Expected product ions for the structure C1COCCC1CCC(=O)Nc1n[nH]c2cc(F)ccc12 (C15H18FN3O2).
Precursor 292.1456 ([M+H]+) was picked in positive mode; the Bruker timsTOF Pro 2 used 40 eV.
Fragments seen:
30-100% | 152.062
5-30% | 110.041 95.086 125.052
0-5% | 93.071 83.030 79.055 67.055 77.039 97.065
